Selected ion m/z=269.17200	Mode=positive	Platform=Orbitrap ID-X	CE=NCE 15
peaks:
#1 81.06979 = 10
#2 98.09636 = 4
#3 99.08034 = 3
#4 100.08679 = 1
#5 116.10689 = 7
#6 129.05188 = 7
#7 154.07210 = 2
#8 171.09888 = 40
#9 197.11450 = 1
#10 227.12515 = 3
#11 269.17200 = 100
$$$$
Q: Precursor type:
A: [M+H]+
Q: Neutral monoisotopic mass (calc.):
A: 268.1648
Q: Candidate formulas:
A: C11H20N6O2 (-0.2 ppm), C13H23F3O2 (-1.1 ppm), C16H22F2O (+3.2 ppm), C8H21FN6O3 (-4.4 ppm), C10H24N2O6 (+4.8 ppm)
Q: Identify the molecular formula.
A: C11H20N6O2
Q: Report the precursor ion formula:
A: C11H21N6O2+
Q: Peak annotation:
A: 227.12515 C8H15N6O2+, 171.09888 C5H11N6O+, 129.05188 C2H5N6O+, 116.10689 C6H14NO+, 98.09636 C6H12N+, 81.06979 C6H9+
Q: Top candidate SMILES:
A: C(C)C1OCCC1NC(=O)Nc1nnn(C(C)C)n1
